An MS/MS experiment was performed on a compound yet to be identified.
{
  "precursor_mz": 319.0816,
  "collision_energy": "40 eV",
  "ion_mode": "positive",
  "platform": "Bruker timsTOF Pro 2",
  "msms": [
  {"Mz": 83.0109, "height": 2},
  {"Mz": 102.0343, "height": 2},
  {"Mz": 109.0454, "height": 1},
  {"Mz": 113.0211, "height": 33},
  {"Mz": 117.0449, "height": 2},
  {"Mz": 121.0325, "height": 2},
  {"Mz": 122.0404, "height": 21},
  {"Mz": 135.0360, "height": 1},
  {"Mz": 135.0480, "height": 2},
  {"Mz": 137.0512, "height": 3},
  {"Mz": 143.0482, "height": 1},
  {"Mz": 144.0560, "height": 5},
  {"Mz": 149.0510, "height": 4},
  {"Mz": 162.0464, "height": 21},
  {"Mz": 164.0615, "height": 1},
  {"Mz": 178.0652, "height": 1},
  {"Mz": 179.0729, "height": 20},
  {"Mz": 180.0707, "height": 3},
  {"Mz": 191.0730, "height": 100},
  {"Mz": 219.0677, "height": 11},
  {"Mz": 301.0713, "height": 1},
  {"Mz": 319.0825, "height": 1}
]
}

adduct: [M+H]+
precursor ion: C12H11F4N4O2+
formula: C12H10F4N4O2
rdbe: 8
smiles: O=C(COCC(F)(F)F)Nc1nc(-c2ccccc2F)n[nH]1
